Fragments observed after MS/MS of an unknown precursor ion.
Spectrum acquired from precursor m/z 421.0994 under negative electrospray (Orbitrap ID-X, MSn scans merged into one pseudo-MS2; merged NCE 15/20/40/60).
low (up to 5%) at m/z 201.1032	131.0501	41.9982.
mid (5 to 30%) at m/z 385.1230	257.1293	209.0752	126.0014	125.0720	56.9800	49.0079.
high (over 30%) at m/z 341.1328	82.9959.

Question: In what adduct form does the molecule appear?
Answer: [M+Cl]-
Question: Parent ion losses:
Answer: ClH (hydrogen chloride) to 385.1230
Question: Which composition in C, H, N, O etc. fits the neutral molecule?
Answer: C20H22N2O4S
Question: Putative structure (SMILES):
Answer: c1ccccc1CCC(=O)N1CCC(NC(=O)c2ccc(C(=O)O)s2)CC1
Question: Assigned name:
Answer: 5-{[1-(3-phenylpropanoyl)piperidin-4-yl]carbamoyl}thiophene-2-carboxylic acid
